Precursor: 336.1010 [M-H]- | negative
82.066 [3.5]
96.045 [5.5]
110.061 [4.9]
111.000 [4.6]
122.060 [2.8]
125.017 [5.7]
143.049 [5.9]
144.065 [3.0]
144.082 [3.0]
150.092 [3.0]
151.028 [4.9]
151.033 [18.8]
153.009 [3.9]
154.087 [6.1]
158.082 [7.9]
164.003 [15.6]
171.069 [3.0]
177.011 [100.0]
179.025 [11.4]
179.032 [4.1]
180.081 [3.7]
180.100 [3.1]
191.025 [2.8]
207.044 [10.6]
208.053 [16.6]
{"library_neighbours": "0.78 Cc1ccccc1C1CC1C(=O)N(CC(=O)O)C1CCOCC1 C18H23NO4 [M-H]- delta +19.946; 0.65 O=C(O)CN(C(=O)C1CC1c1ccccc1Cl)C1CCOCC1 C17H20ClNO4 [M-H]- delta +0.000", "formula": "C17H20ClNO4", "smiles": "O=C(O)CN(C(=O)C1CC1c1cccc(Cl)c1)C1CCOCC1", "instrument": "Bruker timsTOF Pro 2", "collision_energy": "40 eV", "ccs": "193.8"}
